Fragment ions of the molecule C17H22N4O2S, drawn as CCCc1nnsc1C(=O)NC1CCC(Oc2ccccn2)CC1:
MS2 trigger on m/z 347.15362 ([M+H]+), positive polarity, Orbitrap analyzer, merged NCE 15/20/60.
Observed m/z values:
# Mass | Int. | label
79.05385 | 15 | C6H7+
81.06959 | 70 | C6H9+
96.04416 | 57 | C5H6NO+
99.02593 | 20 | 
101.04182 | 20 | 
144.04771 | 14 | 
224.11052 | 37 | 
252.11665 | 100 | C12H18N3OS+
